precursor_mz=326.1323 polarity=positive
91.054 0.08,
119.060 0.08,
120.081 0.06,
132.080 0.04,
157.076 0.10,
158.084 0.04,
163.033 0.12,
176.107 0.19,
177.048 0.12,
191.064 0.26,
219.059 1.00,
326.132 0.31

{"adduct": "[M+H]+", "candidate_formulas": "C18H19N3OS (+0.4 ppm), C13H22F2NO4P (-1.3 ppm), C16H21FNO3P (+2.2 ppm); 21 CHNOPSFCl formulas within 5 ppm", "formula": "C18H19N3OS", "smiles": "CCn1c(SCC(=O)Nc2ccc(C)cc2)nc2ccccc21", "instrument": "Orbitrap ID-X", "collision_energy": "stepped or merged NCE 20/30/60"}
